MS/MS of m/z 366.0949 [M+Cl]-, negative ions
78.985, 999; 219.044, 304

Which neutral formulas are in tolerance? C13H16F3N5O2 (-0.3 ppm), C16H18FN5S (-3.6 ppm), C10H26ClN5OS2 (-3.7 ppm), C16H23F2NS2 (+4.5 ppm); 26 CHNOPSFCl formulas within 5 ppm. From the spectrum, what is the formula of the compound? C13H16F3N5O2. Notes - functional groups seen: amide; piperazine; pyrimidine; trifluoromethyl. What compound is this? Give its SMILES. CC(=O)NCC(=O)N1CCN(c2cc(C(F)(F)F)ncn2)CC1. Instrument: Orbitrap ID-X. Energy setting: NCE 15/20/60 merged.
